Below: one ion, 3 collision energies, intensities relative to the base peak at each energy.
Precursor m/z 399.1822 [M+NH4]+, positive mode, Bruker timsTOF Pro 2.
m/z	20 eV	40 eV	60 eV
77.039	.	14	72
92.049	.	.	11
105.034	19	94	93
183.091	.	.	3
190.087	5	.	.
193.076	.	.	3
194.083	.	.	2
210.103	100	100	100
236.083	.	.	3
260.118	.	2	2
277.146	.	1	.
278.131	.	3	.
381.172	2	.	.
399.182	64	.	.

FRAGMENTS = 105.034 C7H5O+; 92.049 C6H6N+; 77.039 C6H5+
FORMULA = C21H20FN3O3
SMILES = CN(C)C(=O)c1cccc(C(=O)NCCc2coc(-c3ccc(F)cc3)n2)c1
NAME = N3-{2-[2-(4-fluorophenyl)-1,3-oxazol-4-yl]ethyl}-N1,N1-dimethylbenzene-1,3-dicarboxamide
